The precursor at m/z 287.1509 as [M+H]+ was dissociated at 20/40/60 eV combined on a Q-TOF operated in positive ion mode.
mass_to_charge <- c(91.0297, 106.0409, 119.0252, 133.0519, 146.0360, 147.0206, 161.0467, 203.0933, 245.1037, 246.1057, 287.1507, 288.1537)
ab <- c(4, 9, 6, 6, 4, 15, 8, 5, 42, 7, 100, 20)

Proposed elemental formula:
C15H18N4O2
Resolved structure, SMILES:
CCC(C)c1nnc(-c2cnc3onc(C(C)C)c3c2)o1
